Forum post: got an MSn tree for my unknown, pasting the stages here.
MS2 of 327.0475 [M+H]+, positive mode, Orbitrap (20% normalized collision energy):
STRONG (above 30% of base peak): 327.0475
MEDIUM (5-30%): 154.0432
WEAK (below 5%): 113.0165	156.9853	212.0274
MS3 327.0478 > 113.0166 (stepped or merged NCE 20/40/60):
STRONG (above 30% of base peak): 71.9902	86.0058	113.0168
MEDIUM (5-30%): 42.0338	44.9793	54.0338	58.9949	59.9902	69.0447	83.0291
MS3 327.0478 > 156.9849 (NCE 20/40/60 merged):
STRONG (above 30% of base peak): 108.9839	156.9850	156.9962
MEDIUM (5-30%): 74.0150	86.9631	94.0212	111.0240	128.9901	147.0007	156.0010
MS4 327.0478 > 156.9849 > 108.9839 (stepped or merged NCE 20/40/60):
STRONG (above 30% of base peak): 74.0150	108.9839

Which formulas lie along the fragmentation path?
C13H13ClFN4OS+ -(C9H8ClFN2O)-> C4H5N2S+
C13H13ClFN4OS+ -(C6H10N4S)-> C7H3ClFO+ -(CHFO)-> C6H2Cl+
Question: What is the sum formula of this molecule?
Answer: C13H12ClFN4OS
Question: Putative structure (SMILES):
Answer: C1C(NC(=O)c2cc(F)cc(Cl)c2)CN1c1nnc(C)s1
